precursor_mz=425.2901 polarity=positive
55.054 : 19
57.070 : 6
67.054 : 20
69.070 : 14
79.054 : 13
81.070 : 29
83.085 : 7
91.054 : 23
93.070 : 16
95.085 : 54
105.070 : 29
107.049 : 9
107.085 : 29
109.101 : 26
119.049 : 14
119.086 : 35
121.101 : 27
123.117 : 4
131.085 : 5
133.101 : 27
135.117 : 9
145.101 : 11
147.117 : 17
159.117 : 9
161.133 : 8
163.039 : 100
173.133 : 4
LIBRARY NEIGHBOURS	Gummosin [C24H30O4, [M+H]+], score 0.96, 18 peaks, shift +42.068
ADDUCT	[M+H-H2O]+
CANDIDATE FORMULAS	C24H42O7 (+0.8 ppm), C22H42ClF3N2O (-0.9 ppm), C25H41ClF2N2 (+1.7 ppm), C24H46Cl2F2 (-2.4 ppm); 32 CHNOPSFCl formulas within 5 ppm
FORMULA	C24H42O7
PRECURSOR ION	C24H41O6+
INSTRUMENT	Orbitrap ID-X
COLLISION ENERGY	60% (normalized)
